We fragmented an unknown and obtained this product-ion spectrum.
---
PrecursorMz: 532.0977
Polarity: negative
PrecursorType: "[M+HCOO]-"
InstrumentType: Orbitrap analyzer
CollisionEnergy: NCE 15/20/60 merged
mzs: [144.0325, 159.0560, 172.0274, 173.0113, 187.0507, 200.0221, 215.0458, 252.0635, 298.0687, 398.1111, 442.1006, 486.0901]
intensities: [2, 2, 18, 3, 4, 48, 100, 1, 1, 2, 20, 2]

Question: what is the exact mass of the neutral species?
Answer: 487.0991
Question: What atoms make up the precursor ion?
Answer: C24H17F3N3O8-
Question: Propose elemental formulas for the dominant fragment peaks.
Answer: 442.1006 C22H15F3N3O4-
Question: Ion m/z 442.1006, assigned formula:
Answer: C22H15F3N3O4-
Question: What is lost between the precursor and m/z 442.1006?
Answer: C2H2O4
Question: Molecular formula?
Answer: C23H16F3N3O6
Question: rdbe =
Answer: 16
Question: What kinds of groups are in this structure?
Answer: carboxylic acid, benzene ring, pyrimidine, trifluoromethyl
Question: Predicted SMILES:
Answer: Cn1c(=O)oc2cc(-n3cc(C(=O)O)c(=O)n(C4CCc5c4cccc5C(F)(F)F)c3=O)ccc21
Question: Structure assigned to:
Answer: Fulacimstat
